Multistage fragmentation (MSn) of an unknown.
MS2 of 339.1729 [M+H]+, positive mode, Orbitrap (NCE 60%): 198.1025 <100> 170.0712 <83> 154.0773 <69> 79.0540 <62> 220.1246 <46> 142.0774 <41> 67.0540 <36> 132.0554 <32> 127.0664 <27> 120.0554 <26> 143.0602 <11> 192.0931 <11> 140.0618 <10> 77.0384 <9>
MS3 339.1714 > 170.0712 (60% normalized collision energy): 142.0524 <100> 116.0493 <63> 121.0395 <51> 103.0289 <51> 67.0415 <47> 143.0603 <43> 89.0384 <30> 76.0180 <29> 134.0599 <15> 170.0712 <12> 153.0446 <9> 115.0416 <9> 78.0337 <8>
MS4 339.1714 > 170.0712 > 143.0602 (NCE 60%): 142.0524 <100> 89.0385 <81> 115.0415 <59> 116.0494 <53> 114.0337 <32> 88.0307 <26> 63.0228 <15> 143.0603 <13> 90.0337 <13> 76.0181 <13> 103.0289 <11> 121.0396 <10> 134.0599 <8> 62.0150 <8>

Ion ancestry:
C18H20FN6+ -(C8H12FN3)-> C10H8N3+ -(CHN)-> C9H7N2+
Anyone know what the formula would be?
C18H19FN6
Which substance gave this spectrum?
6-[1-(6-ethyl-5-fluoropyrimidin-4-yl)-octahydropyrrolo[3,4-b]pyrrol-5-yl]pyridine-3-carbonitrile
Inferred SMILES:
CCc1ncnc(N2CCC3CN(c4ccc(C#N)cn4)CC32)c1F
